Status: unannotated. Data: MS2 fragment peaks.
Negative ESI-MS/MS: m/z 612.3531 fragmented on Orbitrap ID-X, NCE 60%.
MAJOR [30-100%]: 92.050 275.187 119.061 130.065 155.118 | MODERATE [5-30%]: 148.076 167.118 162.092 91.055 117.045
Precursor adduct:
[M-H]-
Uncharged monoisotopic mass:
613.3628
Which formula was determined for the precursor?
C36H46N5O4-
Which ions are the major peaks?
275.187 C15H23N4O-, 155.118 C8H15N2O-, 130.065 C9H8N-, 119.061 C7H7N2-, 92.050 C6H6N-
Ion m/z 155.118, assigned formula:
C8H15N2O-
Proposed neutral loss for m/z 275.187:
C21H23NO3
Which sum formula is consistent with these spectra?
C36H47N5O4
In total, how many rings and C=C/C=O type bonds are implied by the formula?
16
Class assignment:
Carboxylic acids and derivatives / Amino acids, peptides, and analogues
Structural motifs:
amide, alcohol, tertiary amine, benzene ring, pyridine, piperazine
Any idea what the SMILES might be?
OC(CC(Cc1ccccc1)C(=O)NC1c2ccccc2CC1O)CN1CCN(Cc2cccnc2)CC1C(=O)NC(C)(C)C
Compound:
indinavir
